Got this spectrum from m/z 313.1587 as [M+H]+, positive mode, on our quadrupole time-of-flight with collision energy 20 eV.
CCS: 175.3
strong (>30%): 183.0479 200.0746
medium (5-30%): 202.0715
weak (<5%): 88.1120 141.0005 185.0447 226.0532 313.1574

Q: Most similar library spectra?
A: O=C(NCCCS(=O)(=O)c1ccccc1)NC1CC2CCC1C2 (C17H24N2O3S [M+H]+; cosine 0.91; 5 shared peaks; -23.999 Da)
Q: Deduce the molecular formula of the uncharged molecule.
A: C15H24N2O3S
Q: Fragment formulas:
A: 200.0746 C9H14NO2S+, 183.0479 C9H11O2S+
Q: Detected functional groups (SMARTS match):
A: sulfone; urea; benzene ring
Q: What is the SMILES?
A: CC(C)C(C)NC(=O)NCCCS(=O)(=O)c1ccccc1
